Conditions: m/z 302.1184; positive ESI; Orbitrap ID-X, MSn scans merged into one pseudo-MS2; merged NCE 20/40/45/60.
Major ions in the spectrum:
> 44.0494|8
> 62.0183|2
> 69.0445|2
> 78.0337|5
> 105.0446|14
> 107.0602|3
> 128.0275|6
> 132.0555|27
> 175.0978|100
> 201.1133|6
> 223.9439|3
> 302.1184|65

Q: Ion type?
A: [M+H]+
Q: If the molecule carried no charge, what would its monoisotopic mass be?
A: 301.1110
Q: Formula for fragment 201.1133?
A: C11H13N4+
Q: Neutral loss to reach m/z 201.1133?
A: C2H3N3S
Q: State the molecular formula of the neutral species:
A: C13H15N7S
Q: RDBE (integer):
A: 10
Q: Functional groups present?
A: piperazine, pyrimidine
Q: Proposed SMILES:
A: Cn1ccc2c(N3CCN(c4cnsn4)CC3)ncnc21
